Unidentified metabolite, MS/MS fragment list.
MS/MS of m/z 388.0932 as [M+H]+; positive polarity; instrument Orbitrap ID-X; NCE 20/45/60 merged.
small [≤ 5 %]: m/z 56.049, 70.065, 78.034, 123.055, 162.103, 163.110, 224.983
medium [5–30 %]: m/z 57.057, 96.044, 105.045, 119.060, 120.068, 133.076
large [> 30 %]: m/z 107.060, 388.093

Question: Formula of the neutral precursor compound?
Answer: C16H16F3N3O3S
Question: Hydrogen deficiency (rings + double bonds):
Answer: 9
Question: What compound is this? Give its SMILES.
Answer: CN(C1CN(c2ccccn2)C1)S(=O)(=O)c1ccccc1OC(F)(F)F
